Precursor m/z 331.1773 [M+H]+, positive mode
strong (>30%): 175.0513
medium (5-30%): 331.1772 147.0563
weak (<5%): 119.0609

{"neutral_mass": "330.1692", "candidate_formulas": "C17H22N4O3 (+2.5 ppm), C13H27FO8 (+3.1 ppm), C14H26N4O3S (-7.7 ppm); 39 CHNOPSFCl formulas within 10 ppm", "formula": "C17H22N4O3", "precursor_ion": "C17H23N4O3+", "smiles": "Cn1cc(C(=O)N2CCC(N3CCOCC3)C2)c(-c2ccoc2)n1", "instrument": "Bruker timsTOF Pro 2", "collision_energy": "20/40/60 eV combined", "ccs": "173.8"}
